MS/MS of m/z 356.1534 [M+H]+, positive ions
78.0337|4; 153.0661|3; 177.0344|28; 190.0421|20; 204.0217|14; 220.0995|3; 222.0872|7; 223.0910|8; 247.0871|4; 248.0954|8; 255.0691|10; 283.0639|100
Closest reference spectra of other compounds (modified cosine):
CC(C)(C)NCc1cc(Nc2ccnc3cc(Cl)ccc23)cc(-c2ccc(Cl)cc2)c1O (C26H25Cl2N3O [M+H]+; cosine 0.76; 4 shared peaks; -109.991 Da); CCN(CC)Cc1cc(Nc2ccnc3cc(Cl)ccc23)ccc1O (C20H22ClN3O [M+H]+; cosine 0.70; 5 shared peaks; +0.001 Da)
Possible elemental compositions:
C16H23FN3O3P (0.0 ppm), C20H22ClN3O (+2.8 ppm), C10H20ClF2N9O (+3.9 ppm), C9H21F4N5O5 (-5.0 ppm); 28 CHNOPSFCl formulas within 5 ppm
Molecular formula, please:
C20H22ClN3O
Which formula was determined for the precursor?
C20H23ClN3O+
Unsaturation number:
11
Write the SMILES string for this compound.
c1cc(CNC(C)(C)C)c(O)cc1Nc1ccnc2cc(Cl)ccc12
Which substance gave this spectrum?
N-tert-butyl isoquine
Instrument:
Orbitrap ID-X
Energy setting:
merged NCE 20/30/60
